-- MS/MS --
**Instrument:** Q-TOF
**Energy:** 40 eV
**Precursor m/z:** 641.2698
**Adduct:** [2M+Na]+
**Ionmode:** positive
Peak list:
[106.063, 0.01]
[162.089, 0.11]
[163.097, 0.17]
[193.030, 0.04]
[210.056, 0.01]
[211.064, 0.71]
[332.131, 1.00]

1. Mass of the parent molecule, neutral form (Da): 309.1399
2. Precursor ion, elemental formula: C32H46N2NaO6S2+
3. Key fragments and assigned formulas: 193.030 C8H10NaO2S+; 162.089 C8H13NNaO+
4. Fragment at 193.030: C8H10NaO2S+
5. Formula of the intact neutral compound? C16H23NO3S
6. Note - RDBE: 6
7. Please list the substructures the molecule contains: amide; methoxy; benzene ring
8. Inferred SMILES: COc1cccc(CS(=O)C(C)C(=O)NC2CCCC2)c1
9. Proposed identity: N-cyclopentyl-2-[(3-methoxyphenyl)methanesulfinyl]propanamide
